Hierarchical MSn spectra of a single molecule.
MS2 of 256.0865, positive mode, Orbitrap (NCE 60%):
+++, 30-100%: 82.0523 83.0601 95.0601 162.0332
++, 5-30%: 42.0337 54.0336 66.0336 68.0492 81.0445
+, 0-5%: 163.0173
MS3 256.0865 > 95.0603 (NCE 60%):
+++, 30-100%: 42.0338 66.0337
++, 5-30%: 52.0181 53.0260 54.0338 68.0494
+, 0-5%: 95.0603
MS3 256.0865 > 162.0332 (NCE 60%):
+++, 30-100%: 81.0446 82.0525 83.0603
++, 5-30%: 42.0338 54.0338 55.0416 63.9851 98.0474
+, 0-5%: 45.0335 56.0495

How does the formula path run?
C9H14N5O2S+ -(C4H7N3O2S)-> C5H7N2+
C9H14N5O2S+ -(C5H6N2)-> C4H8N3O2S+
1. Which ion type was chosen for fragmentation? [M+H]+
2. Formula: C9H13N5O2S
3. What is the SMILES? Cc1[nH]ncc1CNS(=O)(=O)c1cn(C)cn1
